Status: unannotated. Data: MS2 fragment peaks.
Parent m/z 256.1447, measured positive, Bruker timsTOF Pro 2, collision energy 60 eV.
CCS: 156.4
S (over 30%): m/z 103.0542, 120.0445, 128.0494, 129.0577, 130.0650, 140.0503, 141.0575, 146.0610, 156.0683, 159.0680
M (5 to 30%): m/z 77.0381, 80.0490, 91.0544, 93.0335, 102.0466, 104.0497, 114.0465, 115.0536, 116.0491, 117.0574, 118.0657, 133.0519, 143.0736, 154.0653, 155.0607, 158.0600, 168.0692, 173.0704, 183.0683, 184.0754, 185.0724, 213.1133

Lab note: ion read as [M+H]+, so M = 256.1447 - 1.0073 = 255.1374 Da.
Entry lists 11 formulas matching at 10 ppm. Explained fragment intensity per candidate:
C15H17N3O +1.0 ppm, 100%
C12H18FN3O2 -3.5 ppm, 42%
C7H21N5O3S +3.6 ppm, 38%
C13H22NO2P -5.5 ppm, 39%
C8H14FN9 +7.1 ppm, 89%
The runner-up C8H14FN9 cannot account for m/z 146.0610, which C15H17N3O explains as C9H8NO+.
Best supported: C15H17N3O, mass error +1.0 ppm, RDBE 9.
Annotated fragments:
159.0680 C10H9NO+, loss of C5H9N2
141.0575 C10H7N+, loss of C5H11N2O
140.0503 C10H6N+, loss of C5H12N2O
130.0650 C9H8N+, loss of C6H10N2O
129.0577 C9H7N+, loss of C6H11N2O
120.0445 C7H6NO+, loss of C8H12N2
103.0542 C8H7+, loss of C7H11N3O
Substructure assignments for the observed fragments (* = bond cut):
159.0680 *CC1CN(C*)c2ccccc2O1
Identified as CCC1CN(Cc2cncnc2)c2ccccc2O1 (molecular formula C15H17N3O).
